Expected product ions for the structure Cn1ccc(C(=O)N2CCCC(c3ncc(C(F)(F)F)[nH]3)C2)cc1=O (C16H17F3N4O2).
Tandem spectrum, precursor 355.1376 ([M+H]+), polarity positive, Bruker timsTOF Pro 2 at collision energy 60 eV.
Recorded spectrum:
<peaks>
mz[78.0347] = 227
mz[80.0504] = 999
mz[108.0454] = 383
mz[133.0761] = 201
mz[136.0399] = 260
mz[161.0719] = 415
mz[163.0670] = 159
mz[181.0773] = 299
</peaks>
Collision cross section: 178.3
